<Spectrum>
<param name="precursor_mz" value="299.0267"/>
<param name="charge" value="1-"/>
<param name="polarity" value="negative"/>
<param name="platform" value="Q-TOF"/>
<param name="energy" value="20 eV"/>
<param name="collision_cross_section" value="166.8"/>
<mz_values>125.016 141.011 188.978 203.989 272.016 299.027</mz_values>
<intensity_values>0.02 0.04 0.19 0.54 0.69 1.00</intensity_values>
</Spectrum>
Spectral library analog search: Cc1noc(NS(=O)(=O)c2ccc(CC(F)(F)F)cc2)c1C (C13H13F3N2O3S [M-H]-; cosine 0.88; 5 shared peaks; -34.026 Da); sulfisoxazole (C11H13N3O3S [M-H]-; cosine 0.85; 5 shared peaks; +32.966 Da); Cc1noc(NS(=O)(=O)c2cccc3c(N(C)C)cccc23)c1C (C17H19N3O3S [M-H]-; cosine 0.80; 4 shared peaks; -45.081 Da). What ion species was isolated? [M-H]-. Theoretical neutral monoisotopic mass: 300.0335. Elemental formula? C12H13ClN2O3S. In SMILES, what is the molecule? Cc1ccc(S(=O)(=O)Nc2onc(C)c2C)cc1Cl.
